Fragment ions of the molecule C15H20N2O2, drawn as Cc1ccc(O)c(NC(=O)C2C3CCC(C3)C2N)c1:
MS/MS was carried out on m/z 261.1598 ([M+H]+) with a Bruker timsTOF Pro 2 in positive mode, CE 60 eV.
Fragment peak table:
strong (>30%): 77.039 [C6H5+] 79.055 [C6H7+] 94.066 [C6H8N+] 106.066 [C7H8N+]
medium (5-30%): 67.055 [C5H7+] 72.045 [C3H6NO+] 80.050 [C5H6N+] 91.055 [C7H7+] 93.071 [C7H9+] 96.045 107.050 [C7H7O+] 124.076 [C7H10NO+]
Collision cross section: 168.6
